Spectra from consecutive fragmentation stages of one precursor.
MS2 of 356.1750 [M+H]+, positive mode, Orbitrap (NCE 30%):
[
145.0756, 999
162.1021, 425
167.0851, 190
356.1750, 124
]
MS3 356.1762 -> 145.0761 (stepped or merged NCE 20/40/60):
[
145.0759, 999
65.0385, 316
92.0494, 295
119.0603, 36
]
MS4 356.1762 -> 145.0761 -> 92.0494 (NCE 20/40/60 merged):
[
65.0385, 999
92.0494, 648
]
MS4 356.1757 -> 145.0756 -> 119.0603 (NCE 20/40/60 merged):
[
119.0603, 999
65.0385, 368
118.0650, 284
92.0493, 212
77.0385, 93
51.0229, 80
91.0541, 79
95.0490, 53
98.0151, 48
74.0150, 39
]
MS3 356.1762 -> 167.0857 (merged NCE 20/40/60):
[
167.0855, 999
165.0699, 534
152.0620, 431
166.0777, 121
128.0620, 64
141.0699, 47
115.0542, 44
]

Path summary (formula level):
C23H22N3O+ -(C14H13NO)-> C9H9N2+ -(C3H3N)-> C6H6N+
C23H22N3O+ -(C14H13NO)-> C9H9N2+ -(C2H2)-> C7H7N2+
C23H22N3O+ -(C10H11N3O)-> C13H11+
{"formula": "C23H21N3O", "smiles": "O=C(NCCc1nc2ccccc2[nH]1)C(c1ccccc1)c1ccccc1"}
